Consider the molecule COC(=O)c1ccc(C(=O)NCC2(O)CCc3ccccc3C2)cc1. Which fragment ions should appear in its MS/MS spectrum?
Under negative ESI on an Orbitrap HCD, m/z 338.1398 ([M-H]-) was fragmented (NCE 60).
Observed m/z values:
data <- data.frame(mzs = c(121.0288, 41.9980, 120.0208, 156.0812),
  intensities = c(100, 27, 13, 9))
